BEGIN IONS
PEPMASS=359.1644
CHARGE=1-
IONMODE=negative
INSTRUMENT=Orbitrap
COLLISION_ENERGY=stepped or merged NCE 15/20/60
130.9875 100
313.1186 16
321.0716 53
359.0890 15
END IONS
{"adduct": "[M+Cl]-", "formula": "C19H24N4O"}
